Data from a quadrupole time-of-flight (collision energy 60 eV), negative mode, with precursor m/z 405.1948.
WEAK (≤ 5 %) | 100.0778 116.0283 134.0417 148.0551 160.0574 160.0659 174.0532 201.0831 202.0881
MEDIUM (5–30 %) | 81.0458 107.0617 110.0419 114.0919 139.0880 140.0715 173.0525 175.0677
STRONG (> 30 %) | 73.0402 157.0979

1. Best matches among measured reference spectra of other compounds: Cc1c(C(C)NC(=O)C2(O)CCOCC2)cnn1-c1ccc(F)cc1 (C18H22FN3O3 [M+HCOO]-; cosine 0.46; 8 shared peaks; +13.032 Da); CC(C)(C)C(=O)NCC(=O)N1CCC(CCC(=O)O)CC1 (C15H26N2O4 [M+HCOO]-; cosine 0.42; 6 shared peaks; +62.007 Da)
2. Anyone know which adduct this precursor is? [M+HCOO]-
3. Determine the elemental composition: C19H25FN4O2
4. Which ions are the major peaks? 175.0677 C10H8FN2-, 157.0979 C7H13N2O2-, 73.0402 C2H5N2O-
5. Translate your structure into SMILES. CCC(C)C(=O)NCC(=O)NC(C)c1cnn(-c2ccc(F)cc2)c1C
6. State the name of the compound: N-[({1-[1-(4-fluorophenyl)-5-methyl-1H-pyrazol-4-yl]ethyl}carbamoyl)methyl]-2-methylbutanamide
